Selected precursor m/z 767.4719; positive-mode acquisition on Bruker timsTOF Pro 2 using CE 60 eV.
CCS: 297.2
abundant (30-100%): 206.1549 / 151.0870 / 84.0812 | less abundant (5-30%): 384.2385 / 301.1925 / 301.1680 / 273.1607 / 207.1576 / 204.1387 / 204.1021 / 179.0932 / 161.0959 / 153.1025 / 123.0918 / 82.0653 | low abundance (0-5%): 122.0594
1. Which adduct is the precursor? [2M+H]+
2. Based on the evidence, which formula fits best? C21H29N5O2
3. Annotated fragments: 384.2385 C21H30N5O2+, 206.1549 C13H20NO+, 179.0932 C8H11N4O+, 84.0812 C5H10N+, 82.0653 C5H8N+
4. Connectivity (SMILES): Cc1ccc(OC2CCN(C(=O)c3cn(C4CCNCC4)nn3)CC2)cc1C
